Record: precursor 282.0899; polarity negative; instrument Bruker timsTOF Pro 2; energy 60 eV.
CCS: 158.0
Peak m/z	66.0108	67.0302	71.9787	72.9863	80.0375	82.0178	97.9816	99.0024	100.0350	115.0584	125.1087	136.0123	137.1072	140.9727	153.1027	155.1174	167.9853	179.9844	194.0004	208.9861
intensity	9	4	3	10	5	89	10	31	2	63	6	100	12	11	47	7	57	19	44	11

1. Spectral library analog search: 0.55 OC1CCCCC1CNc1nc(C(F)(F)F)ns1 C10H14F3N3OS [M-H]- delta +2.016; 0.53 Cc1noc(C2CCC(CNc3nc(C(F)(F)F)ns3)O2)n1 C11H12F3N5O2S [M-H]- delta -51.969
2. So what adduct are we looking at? [M-H]-
3. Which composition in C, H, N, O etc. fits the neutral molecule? C10H16F3N3OS
4. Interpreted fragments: 194.0004 C5H3F3N3S-; 179.9844 C4HF3N3S-; 167.9853 C3HF3N3S-
5. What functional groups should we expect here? alcohol, trifluoromethyl
6. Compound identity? 4,4-dimethyl-2-{[3-(trifluoromethyl)-1,2,4-thiadiazol-5-yl]amino}pentan-1-ol
7. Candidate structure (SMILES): CC(C)(C)CC(CO)Nc1nc(C(F)(F)F)ns1
